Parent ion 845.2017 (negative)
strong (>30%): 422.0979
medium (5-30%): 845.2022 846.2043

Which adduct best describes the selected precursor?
[2M-H]-
Calculate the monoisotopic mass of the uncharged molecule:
423.1042
Give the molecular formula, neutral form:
C19H16F3N3O5
Instrument:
Bruker timsTOF Pro 2
Which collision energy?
20 eV
CCS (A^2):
266.8
